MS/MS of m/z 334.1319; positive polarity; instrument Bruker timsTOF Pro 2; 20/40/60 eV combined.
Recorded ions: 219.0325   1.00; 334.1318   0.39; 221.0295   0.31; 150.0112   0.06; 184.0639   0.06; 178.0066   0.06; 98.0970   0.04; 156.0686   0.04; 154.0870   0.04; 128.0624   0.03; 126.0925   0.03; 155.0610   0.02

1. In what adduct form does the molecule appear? [M+H]+
2. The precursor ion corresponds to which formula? C17H21ClN3O2+
3. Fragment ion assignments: 219.0325 C11H8ClN2O+, 156.0686 C10H8N2+, 98.0970 C6H12N+
4. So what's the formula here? C17H20ClN3O2
5. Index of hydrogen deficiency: 9
6. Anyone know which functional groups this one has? amide, alcohol, benzene ring, pyrrolidine, pyrazole, aryl chloride
7. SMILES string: Cn1cc(C(=O)N2CCC(CCO)C2)c(-c2ccccc2Cl)n1
8. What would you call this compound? 2-{1-[3-(2-chlorophenyl)-1-methyl-1H-pyrazole-4-carbonyl]pyrrolidin-3-yl}ethan-1-ol
